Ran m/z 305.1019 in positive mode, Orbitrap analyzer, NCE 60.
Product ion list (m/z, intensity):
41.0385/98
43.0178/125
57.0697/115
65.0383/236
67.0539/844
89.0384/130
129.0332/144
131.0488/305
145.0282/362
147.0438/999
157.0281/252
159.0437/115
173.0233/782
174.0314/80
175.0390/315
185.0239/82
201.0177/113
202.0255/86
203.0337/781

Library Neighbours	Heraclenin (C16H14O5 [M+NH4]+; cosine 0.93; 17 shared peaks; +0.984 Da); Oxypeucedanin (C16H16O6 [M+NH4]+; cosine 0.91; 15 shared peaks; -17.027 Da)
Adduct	[M+H]+
Candidate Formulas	C16H16O6 (-0.2 ppm), C11H23Cl2FN2S (+1.1 ppm), C9H13F5N4O2 (-4.1 ppm); 31 CHNOPSFCl formulas within 5 ppm
Formula	C16H16O6
Fragments	203.0337 C11H7O4+, 175.0390 C10H7O3+, 173.0233 C10H5O3+, 157.0281 C10H5O2+, 67.0539 C5H7+, 65.0383 C5H5+, 57.0697 C4H9+, 43.0178 C2H3O+
Diagnostic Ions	57.0697 = butyl cation
Rdbe	9
Class	Furanocoumarins
Np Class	Shikimates and Phenylpropanoids; Coumarins; Furocoumarins
Smiles	CC(C)(O)C(O)COc1c2occc2cc2ccc(=O)oc12
Name	Heraclenol
